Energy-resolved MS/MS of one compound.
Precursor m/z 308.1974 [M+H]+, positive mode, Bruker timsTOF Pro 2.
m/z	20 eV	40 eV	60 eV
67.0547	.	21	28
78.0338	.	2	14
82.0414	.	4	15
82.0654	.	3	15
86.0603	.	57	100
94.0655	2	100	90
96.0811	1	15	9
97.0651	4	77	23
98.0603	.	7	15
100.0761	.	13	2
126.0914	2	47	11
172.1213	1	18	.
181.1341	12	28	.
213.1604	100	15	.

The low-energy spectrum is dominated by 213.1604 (C11H21N2O2+), the high-energy spectrum by 86.0603 (C4H8NO+).
{"formula": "C16H25N3O3", "smiles": "CCCNC(=O)CN1CC(OC)CC1COc1cccnc1"}
